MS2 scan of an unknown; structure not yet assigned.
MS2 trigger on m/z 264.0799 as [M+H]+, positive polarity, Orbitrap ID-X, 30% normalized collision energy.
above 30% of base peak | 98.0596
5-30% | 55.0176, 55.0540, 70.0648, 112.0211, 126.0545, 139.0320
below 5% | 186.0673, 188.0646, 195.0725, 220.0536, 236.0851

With [M+H]+ as the ion type, we get M = 264.0799 - 1.0073 = 263.0726.
Q: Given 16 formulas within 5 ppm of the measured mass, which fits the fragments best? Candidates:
C11H15ClFNO3 +0.7 ppm, 91%
C12H13N3O2S -0.9 ppm, 98%
C10H15FNO4P +1.3 ppm, 89%
C9H11F2N3O4 +3.3 ppm, 84%
Highest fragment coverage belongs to C12H13N3O2S, which deviates by -0.9 ppm and has RDBE 8.
Explaining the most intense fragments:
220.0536 C10H10N3OS+, loss of C2H4O
139.0320 C6H7N2S+, loss of C6H7NO2
98.0596 C5H8NO+, loss of C7H6N2OS
70.0648 C4H8N+, loss of C8H6N2O2S
55.0540 C4H7+, loss of C8H7N3O2S
55.0176 C3H3O+, loss of C9H11N3OS
Verdict: Cc1ccsc1-c1noc(C2CCC(=O)NC2)n1 (formula C12H13N3O2S).
